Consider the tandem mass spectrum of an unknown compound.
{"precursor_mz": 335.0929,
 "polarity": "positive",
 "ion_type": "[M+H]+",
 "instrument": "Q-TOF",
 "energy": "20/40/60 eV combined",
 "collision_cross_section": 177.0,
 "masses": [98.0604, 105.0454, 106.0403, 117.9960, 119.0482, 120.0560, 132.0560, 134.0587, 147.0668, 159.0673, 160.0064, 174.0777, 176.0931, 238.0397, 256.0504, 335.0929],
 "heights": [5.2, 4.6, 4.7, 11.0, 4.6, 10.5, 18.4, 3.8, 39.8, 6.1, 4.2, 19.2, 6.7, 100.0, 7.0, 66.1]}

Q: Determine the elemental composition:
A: C13H14N6O3S
Q: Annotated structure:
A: Cc1noc(C)c1S(=O)(=O)Nc1nccc(-c2cnn(C)c2)n1
